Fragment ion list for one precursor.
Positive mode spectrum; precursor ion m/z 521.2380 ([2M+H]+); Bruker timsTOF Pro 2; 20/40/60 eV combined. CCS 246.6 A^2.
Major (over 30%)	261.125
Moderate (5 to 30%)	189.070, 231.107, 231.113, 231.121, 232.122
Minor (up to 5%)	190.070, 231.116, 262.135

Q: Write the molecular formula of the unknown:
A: C14H16N2O3
Q: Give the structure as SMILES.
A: CN1Cc2c(NC(=O)C3(C)COC3)cccc2C1=O
